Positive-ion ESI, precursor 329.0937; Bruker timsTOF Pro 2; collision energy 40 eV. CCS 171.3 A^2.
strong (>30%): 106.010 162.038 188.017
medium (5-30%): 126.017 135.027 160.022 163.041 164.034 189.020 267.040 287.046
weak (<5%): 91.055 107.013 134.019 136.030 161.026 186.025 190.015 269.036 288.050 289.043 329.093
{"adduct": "[M+H]+", "neutral_mass": "328.0857", "formula": "C15H15F3N2OS", "groups": "amide; benzene ring; thiazole; trifluoromethyl", "smiles": "c1cc(C(=O)N(CC(F)(F)F)C(C)C)ccc1-c1cscn1"}
